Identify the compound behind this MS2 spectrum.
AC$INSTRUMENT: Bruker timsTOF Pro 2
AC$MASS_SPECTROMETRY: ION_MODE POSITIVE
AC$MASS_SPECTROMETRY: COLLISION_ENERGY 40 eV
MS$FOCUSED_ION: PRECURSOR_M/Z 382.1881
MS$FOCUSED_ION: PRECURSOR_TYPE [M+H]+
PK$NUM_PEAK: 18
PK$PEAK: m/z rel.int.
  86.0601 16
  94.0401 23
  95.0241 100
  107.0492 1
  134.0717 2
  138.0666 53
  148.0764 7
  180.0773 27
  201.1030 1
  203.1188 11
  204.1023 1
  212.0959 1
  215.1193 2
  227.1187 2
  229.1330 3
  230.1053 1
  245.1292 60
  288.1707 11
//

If [M+H]+ is correct, the neutral compound is 382.1881 - 1.0073 = 381.1808 Da.
There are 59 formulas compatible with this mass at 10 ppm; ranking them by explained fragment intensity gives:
C17H24FN5O4 -1.1 ppm, 100%
C20H23N5O3 +1.9 ppm, 100%
C18H28N3O4P -2.4 ppm, 100%
Fragment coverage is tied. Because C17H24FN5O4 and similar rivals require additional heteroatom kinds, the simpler C20H23N5O3 is chosen (+1.9 ppm; RDBE 12).
Consistent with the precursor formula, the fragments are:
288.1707 C16H22N3O2+, loss of C4H2N2O
245.1292 C14H17N2O2+, loss of C6H7N3O
203.1188 C12H15N2O+, loss of C8H9N3O2
180.0773 C8H10N3O2+, loss of C12H14N2O
148.0764 C9H10NO+, loss of C11H14N4O2
138.0666 C6H8N3O+, loss of C14H16N2O2
95.0241 C4H3N2O+, loss of C16H21N3O2
94.0401 C4H4N3+, loss of C16H20N2O3
86.0601 C4H8NO+, loss of C16H16N4O2
The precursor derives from 3-[1-(3-methoxyphenyl)-3,5-dimethyl-1H-pyrazol-4-yl]-4-(1H-pyrazole-3-carbonyl)morpholine (C20H23N5O3), SMILES COc1cccc(-n2nc(C)c(C3COCCN3C(=O)c3cc[nH]n3)c2C)c1.
